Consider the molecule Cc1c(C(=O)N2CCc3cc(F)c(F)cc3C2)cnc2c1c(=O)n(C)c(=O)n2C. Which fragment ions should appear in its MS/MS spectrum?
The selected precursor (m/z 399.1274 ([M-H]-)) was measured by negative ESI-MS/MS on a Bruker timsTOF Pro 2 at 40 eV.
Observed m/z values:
> 30 %: m/z 204.077
5–30 %: m/z 190.056
≤ 5 %: m/z 189.051, 189.054, 190.058, 205.075
Collision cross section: 195.4
